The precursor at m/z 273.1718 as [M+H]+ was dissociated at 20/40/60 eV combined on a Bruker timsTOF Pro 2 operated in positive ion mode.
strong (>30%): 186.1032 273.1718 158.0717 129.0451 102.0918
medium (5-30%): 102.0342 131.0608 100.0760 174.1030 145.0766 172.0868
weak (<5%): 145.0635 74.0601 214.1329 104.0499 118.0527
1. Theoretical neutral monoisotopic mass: 272.1637
2. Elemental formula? C15H20N4O
3. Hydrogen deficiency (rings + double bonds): 8
4. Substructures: alcohol, tertiary amine, aniline nitrogen, benzene ring
5. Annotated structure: OCCN1CCCN(c2cnc3ccccc3n2)CC1
